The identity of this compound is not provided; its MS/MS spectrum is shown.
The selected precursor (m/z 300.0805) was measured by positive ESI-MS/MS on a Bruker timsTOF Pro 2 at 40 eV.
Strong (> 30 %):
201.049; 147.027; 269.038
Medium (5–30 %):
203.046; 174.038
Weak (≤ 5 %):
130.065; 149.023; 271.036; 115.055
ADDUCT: [M+H]+
NEUTRAL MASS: 299.0728
PRECURSOR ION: C15H14N3O2S+
FRAGMENTS: 269.038 C14H9N2O2S+
NEUTRAL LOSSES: CH5N (methylamine) to 269.038
FORMULA: C15H13N3O2S
RDBE: 11
GROUPS: amide; benzene ring; thiazole; pyrimidine
SMILES: CNC(=O)c1cnc2sc(Cc3ccccc3)cn2c1=O
